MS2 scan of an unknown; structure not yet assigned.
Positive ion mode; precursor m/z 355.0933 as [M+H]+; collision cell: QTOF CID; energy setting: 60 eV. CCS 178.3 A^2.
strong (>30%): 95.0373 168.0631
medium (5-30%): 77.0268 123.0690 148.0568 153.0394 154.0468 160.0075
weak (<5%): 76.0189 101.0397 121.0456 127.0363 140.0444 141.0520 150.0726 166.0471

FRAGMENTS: 168.0631 C9H8F2N+; 160.0075 C5H6NO3S+; 154.0468 C8H6F2N+
FORMULA: C16H16F2N2O3S
SMILES: CCOc1ccc(S(=O)(=O)N2CCCc3cc(F)c(F)cc32)cn1
